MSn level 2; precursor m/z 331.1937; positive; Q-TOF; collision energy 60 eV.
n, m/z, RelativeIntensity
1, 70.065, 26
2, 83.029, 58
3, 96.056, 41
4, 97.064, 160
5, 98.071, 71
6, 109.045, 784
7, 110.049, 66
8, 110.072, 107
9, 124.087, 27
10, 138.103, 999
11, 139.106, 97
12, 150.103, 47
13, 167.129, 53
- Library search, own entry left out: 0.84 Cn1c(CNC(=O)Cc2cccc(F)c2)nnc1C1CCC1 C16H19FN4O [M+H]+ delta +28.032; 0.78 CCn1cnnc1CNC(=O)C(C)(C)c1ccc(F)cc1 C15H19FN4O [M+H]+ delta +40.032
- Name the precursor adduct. [M+H]+
- Which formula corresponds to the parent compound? C18H23FN4O
- Please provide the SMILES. CC(Cc1cccc(F)c1)C(=O)N1CCCC(c2nncn2C)C1
- State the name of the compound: 3-(3-fluorophenyl)-2-methyl-1-[3-(4-methyl-4H-1,2,4-triazol-3-yl)piperidin-1-yl]propan-1-one
